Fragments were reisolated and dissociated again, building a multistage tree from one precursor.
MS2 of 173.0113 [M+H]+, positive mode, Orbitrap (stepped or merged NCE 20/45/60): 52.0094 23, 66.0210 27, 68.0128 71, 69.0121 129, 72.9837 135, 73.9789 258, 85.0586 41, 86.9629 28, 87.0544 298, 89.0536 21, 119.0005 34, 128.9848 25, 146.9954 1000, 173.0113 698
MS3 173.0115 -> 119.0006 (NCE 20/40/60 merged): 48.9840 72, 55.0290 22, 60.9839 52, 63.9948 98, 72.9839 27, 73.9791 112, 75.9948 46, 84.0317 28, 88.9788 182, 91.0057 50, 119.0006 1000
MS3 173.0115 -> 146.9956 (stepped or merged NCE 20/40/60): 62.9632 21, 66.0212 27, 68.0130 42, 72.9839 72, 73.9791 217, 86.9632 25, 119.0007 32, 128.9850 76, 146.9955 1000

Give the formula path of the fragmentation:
C6H6ClN2O2+ -(C3H2O)-> C3H4ClN2O+
C6H6ClN2O2+ -(C2H2)-> C4H4ClN2O2+
- Neutral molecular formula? C6H5ClN2O2
- Enter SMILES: n1nc(Cl)cc2c1OCCO2
- Assigned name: 3-Chloro-6,7-dihydro-[1,4]dioxino[2,3-c]pyridazine
